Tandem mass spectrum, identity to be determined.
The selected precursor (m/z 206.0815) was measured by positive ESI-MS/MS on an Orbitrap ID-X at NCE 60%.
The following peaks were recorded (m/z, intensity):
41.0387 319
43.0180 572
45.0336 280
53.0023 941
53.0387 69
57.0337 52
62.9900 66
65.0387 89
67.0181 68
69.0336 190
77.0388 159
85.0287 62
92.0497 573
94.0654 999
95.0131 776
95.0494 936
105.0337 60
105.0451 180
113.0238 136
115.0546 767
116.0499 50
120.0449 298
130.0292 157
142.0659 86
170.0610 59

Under [M+H]+, neutral M equals 206.0815 - 1.0073 = 205.0742 Da.
A 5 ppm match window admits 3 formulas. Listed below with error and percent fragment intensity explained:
C11H11NO3 +1.6 ppm, 96%
C9H13F2NS +2.7 ppm, 30%
C8H12FNO4 -4.0 ppm, 59%
C11H11NO3 is favoured by the fragmentation data (+1.6 ppm; RDBE 7).
Fragment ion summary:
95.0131 C5H3O2+, loss of C6H9NO
94.0654 C6H8N+, loss of C5H4O3
92.0497 C6H6N+, loss of C5H6O3
53.0023 C3HO+, loss of C8H11NO2
43.0180 C2H3O+, loss of C9H9NO2
Substructure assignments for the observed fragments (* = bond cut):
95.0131 *C(=O)C1(C(*)=O)CC1
94.0654 *Nc1ccccc1
92.0497 *Nc1ccccc1
Candidate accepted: c1ccccc1NC(=O)C1(C(=O)O)CC1, C11H11NO3.
